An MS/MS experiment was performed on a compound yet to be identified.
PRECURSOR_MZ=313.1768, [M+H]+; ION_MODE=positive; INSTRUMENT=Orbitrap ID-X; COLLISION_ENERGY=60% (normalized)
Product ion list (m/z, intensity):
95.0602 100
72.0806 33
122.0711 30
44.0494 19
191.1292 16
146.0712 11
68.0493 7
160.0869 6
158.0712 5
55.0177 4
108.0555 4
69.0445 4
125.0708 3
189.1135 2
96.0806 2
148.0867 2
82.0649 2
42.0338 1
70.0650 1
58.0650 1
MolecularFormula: C16H20N6O. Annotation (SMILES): C1C2CN(c3ncccn3)CC2CN1C(=O)C(C)n1cccn1. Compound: 2-(1H-pyrazol-1-yl)-1-[5-(pyrimidin-2-yl)-octahydropyrrolo[3,4-c]pyrrol-2-yl]propan-1-one.
